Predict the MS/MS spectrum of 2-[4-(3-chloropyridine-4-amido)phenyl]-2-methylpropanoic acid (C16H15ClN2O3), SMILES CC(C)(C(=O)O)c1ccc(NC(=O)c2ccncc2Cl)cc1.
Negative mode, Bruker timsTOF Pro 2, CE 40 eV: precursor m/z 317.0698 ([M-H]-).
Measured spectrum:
78.0353 26
111.9958 7
160.0760 10
221.0742 4
222.0799 6
235.0879 100
237.1029 20
Ion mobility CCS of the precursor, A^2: 178.1
